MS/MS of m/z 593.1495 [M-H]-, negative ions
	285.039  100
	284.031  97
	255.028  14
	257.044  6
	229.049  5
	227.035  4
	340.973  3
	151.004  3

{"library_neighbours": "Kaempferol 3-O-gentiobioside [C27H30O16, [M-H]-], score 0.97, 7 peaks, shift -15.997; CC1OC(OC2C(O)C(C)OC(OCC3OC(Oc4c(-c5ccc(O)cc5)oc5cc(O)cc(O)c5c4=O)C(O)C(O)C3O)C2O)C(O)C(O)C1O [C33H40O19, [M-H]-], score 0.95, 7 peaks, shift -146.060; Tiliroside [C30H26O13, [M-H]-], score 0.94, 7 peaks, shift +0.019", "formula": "C27H30O15", "fragments": "285.039 C15H9O6-; 284.031 C15H8O6-; 257.044 C14H9O5-; 255.028 C14H7O5-", "diagnostic_ions": "151.004 = flavonoid A-ring RDA ion (1,3A-)", "np_class": "Shikimates and Phenylpropanoids / Flavonoids / Flavonols", "smiles": "CC1OC(OCC2OC(Oc3c(-c4ccc(O)cc4)oc4cc(O)cc(O)c4c3=O)C(O)C(O)C2O)C(O)C(O)C1O", "instrument": "Orbitrap ID-X", "collision_energy": "NCE 45"}
